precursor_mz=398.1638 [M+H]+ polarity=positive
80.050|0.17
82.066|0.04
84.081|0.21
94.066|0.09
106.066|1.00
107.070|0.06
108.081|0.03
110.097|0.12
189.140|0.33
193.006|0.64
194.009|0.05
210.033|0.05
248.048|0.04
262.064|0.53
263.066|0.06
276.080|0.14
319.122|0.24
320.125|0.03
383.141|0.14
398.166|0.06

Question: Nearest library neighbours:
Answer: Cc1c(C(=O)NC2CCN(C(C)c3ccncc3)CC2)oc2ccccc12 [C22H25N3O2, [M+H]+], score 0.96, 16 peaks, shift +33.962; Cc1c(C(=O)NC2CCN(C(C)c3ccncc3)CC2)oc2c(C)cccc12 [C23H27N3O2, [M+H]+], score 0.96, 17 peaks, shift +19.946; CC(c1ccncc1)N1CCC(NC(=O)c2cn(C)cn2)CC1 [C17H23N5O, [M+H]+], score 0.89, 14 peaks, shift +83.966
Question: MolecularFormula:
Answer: C22H24ClN3O2
Question: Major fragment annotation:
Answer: 193.006 C10H6ClO2+, 189.140 C12H17N2+, 106.066 C7H8N+
Question: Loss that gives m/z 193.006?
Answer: C12H19N3
Question: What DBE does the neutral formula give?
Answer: 12
Question: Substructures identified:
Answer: amide, tertiary amine, benzene ring, pyridine, piperidine, furan, aryl chloride
Question: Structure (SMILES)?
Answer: Cc1c(C(=O)NC2CCN(C(C)c3ccncc3)CC2)oc2ccc(Cl)cc12
Question: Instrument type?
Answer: Bruker timsTOF Pro 2
Question: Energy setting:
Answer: 40 eV
Question: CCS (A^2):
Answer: 200.8
